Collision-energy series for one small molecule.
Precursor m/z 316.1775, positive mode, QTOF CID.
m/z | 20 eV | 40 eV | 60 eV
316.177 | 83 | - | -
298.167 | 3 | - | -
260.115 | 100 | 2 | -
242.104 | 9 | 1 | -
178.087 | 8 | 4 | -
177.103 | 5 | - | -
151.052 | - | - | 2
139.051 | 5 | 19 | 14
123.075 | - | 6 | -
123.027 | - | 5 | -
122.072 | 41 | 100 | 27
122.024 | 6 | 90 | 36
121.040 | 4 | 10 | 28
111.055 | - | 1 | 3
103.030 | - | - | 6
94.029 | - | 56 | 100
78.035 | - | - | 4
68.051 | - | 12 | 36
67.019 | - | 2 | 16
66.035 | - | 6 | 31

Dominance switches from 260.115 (C12H14N5O2+) to 94.029 (C5H4NO+) across the collision energy range.
- Which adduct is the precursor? [M+H]+
- Proposed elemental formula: C16H21N5O2
- 2D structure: CCC(C)Oc1cc(C(=O)NCc2nc(C3CC3)n[nH]2)ccn1
